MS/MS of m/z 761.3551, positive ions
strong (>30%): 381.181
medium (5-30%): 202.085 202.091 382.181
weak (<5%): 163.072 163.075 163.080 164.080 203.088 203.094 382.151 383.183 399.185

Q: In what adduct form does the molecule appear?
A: [2M+H]+
Q: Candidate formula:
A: C22H24N2O4
Q: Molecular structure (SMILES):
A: O=C(NCCc1ccc2c(c1)OCCO2)c1cccc(CN2CCCC2=O)c1
Q: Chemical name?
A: N-[2-(2,3-dihydro-1,4-benzodioxin-6-yl)ethyl]-3-[(2-oxopyrrolidin-1-yl)methyl]benzamide
Q: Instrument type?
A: Bruker timsTOF Pro 2
Q: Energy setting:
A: 40 eV
Q: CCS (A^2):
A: 262.2
